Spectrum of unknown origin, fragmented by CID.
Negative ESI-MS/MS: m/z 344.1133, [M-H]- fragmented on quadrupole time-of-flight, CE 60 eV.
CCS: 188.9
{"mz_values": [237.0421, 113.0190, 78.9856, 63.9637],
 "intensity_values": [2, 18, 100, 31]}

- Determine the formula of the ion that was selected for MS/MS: C16H20F2NO3S-
- What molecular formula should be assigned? C16H21F2NO3S
- Predicted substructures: amide, sulfone, benzene ring, aryl fluoride
- Elucidated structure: CS(=O)(=O)CCC(=O)NC(c1ccc(F)cc1F)C1CCCC1
